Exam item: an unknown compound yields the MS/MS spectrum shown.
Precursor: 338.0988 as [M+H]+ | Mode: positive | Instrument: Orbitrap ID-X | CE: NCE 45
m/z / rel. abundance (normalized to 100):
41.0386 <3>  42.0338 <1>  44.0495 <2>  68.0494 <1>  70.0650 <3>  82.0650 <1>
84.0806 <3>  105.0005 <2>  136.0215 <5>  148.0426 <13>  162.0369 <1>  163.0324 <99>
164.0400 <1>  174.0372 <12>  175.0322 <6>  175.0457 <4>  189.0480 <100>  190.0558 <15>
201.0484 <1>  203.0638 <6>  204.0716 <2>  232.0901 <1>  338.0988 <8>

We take [M+H]+, so the intact neutral weighs 338.0988 - 1.0073 = 337.0915 Da.
Accurate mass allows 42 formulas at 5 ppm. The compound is C15H19N3O2S2 (-1.0 ppm, 8 rings plus double bonds).
Assigned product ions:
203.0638 C11H11N2S+, loss of C4H9NO2S
190.0558 C10H10N2S+, loss of C5H10NO2S
189.0480 C10H9N2S+, loss of C5H11NO2S
175.0457 C10H9NS+, loss of C5H11N2O2S
175.0322 C9H7N2S+, loss of C6H13NO2S
174.0372 C10H8NS+, loss of C5H12N2O2S
163.0324 C8H7N2S+, loss of C7H13NO2S
148.0426 C5H10NO2S+, loss of C10H10N2S
136.0215 C7H6NS+, loss of C8H14N2O2S
On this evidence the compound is N-{[1-(1,3-benzothiazol-2-yl)azetidin-3-yl]methyl}-N-methylcyclopropanesulfonamide (C15H19N3O2S2), SMILES c1(N2CC(CN(C)S(=O)(=O)C3CC3)C2)nc2ccccc2s1.
